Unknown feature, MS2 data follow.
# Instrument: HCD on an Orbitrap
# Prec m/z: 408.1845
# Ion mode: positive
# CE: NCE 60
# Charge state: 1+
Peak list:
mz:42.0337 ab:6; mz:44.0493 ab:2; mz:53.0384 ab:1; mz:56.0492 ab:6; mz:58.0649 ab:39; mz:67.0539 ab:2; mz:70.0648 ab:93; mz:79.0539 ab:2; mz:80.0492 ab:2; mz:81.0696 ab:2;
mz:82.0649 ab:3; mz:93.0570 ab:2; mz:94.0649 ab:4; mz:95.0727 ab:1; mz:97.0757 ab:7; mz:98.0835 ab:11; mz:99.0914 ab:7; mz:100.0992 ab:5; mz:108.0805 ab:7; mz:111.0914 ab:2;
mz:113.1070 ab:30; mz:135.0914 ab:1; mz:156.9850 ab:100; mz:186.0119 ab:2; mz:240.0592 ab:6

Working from [M+H]+: M = 408.1845 - 1.0073 = 407.1772 Da.
Accurate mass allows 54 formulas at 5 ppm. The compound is C21H27ClFN3O2 (-0.9 ppm, 9 rings plus double bonds).
Key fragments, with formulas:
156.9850 C7H3ClFO+, loss of C14H25N3O
113.1070 C6H13N2+, loss of C15H15ClFNO2
108.0805 C7H10N+, loss of C14H18ClFN2O2
98.0835 C5H10N2+, loss of C16H18ClFNO2
97.0757 C5H9N2+, loss of C16H19ClFNO2
70.0648 C4H8N+, loss of C17H20ClFN2O2
58.0649 C3H8N+, loss of C18H20ClFN2O2
Correct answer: CN1CCN(CC#CCOC2CCN(C(=O)c3c(F)cccc3Cl)CC2)CC1 with formula C21H27ClFN3O2
